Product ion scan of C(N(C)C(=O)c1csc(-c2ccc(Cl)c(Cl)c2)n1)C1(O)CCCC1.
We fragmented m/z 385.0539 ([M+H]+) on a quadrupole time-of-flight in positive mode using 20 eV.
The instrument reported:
MAJOR [above 30% of base peak]	286.9811 [C11H9Cl2N2OS+], 367.0435 [C17H17Cl2N2OS+]
MODERATE [5-30%]	255.9399 [C10H4Cl2NOS+]
MINOR [below 5%]	268.9708 [C11H7Cl2N2S+]
Collision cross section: 190.9
